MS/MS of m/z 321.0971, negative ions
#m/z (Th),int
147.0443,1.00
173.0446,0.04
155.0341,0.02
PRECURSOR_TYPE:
[M-H]-
Possible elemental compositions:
C12H22F4OS2 (-1.4 ppm), C16H18O7 (-2.7 ppm), C11H15N8O2P (-3.7 ppm), C12H20ClFN4OS (+4.2 ppm), C7H20F2N6O2S2 (-4.2 ppm); 33 CHNOPSFCl formulas within 5 ppm
What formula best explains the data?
C16H18O7
What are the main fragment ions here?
173.0446 C7H9O5-; 147.0443 C9H7O2-
How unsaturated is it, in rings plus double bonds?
8
Identify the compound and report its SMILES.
O=C(C=Cc1ccccc1)OC1CC(O)(C(=O)O)CC(O)C1O
Identified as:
5-O-Cinnamoylquinic acid
Which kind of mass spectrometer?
Orbitrap ID-X
Energy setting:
30% (normalized)
